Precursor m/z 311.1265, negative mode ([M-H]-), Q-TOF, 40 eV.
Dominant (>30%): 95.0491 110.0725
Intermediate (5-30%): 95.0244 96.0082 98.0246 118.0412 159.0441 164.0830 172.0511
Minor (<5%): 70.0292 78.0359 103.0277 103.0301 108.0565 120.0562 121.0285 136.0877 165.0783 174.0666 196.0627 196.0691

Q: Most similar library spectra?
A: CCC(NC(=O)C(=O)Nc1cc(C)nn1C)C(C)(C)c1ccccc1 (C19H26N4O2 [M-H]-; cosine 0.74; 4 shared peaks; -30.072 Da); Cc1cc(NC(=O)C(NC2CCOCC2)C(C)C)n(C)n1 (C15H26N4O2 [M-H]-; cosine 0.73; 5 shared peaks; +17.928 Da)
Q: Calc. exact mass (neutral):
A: 312.1335
Q: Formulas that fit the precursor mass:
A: C15H16N6O2 (+1.0 ppm), C10H16F4N6O (+5.1 ppm), C12H20N6O2S (-9.8 ppm); 40 CHNOPSFCl formulas within 10 ppm
Q: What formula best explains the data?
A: C15H16N6O2
Q: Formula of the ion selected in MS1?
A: C15H15N6O2-
Q: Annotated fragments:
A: 172.0511 C9H6N3O-; 164.0830 C8H10N3O-; 120.0562 C6H6N3-; 118.0412 C6H4N3-; 110.0725 C5H8N3-; 108.0565 C5H6N3-; 95.0244 C4H3N2O-
Q: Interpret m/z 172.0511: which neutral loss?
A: C6H9N3O
Q: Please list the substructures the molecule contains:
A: amide, pyridine, pyrazole
Q: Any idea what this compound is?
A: N-(1,3-dimethyl-1H-pyrazol-5-yl)-3-[3-(pyridin-4-yl)-1,2,4-oxadiazol-5-yl]propanamide
Q: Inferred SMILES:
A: Cc1cc(NC(=O)CCc2nc(-c3ccncc3)no2)n(C)n1
